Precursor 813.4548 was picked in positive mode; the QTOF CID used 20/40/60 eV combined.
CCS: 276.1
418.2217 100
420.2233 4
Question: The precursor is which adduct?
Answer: [2M+Na]+
Question: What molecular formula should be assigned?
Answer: C22H29N5O2
Question: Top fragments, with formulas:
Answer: 418.2217 C22H29N5NaO2+
